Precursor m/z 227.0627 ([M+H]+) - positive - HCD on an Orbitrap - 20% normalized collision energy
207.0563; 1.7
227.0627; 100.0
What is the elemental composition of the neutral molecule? C10H8F2N2O2. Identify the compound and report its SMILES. Cn1c(C(F)F)nc2cc(C(=O)O)ccc21.
